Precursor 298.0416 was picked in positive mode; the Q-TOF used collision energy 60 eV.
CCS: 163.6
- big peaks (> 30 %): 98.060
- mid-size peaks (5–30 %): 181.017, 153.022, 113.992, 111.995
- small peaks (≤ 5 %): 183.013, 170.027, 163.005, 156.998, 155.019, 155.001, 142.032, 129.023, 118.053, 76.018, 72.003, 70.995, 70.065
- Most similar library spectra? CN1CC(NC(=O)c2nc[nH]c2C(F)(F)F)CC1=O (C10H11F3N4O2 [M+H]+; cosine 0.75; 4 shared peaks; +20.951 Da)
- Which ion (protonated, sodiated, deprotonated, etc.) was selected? [M+H]+
- Neutral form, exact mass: 297.0339
- MolecularFormula: C12H12ClN3O2S
- SMILES: c1ccc(Cl)c(NC(=O)c2sc(COC)nc2C)n1
